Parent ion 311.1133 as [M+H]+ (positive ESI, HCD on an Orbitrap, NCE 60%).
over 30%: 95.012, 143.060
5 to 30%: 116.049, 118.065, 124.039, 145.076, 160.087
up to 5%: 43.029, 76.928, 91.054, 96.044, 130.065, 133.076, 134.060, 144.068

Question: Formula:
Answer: C16H14N4O3
Question: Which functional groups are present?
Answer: amide; benzene ring; indole; furan
Question: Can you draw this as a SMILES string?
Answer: c1cccc2[nH]cc(C=NNC(=O)CNC(=O)c3ccco3)c12
